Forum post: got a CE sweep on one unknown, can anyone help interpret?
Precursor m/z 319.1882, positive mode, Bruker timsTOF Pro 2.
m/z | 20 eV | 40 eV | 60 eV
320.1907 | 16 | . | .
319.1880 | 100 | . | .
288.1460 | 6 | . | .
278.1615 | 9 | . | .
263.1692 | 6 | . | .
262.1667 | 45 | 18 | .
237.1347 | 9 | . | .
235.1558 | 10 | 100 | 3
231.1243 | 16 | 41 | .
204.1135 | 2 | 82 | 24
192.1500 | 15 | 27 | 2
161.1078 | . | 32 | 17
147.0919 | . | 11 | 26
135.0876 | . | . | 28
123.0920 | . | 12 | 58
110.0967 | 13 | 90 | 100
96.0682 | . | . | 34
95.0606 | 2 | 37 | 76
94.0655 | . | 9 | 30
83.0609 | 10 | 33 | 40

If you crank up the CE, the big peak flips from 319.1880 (C15H23N6O2+) to 110.0967 (C7H12N+).
Identify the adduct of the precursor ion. [M+H]+
Fragment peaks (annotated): 262.1667 C13H20N5O+; 235.1558 C12H19N4O+; 204.1135 C11H14N3O+; 192.1500 C11H18N3+; 161.1078 C10H13N2+; 147.0919 C9H11N2+; 123.0920 C7H11N2+; 110.0967 C7H12N+
What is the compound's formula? C15H22N6O2
Tentative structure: Cc1nonc1C(=O)NCC1CCCN(C)C1c1cncn1C
